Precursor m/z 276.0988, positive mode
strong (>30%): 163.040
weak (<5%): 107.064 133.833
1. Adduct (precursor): [M+H]+
2. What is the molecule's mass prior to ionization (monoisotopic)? 275.0906
3. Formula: C13H13N3O4
4. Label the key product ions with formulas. 163.040 C9H7O3+
5. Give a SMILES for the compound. COC(=O)c1ccc(C(=O)NCc2nc(C)no2)cc1
6. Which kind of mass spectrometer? Bruker timsTOF Pro 2
7. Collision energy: 40 eV
8. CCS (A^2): 161.3
